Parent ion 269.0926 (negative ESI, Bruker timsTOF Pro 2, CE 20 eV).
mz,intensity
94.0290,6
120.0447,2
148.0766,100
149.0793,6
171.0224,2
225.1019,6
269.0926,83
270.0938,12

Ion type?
[M-H]-
Anyone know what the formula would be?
C15H14N2O3
Please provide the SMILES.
O=C(c1ncccc1O)N1CCCc2cccc(O)c21
